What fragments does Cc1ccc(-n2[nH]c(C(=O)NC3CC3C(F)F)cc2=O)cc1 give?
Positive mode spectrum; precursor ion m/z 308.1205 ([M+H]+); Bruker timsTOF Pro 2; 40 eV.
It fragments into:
79.0551, 2 | 106.0658, 3 | 118.0659, 3 <C5H9FNO+> | 130.0661, 5 | 145.0761, 3 <C9H9N2+> | 146.0607, 10 | 158.0481, 3 | 201.0664, 100 <C11H9N2O2+>
Ion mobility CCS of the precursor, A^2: 173.3
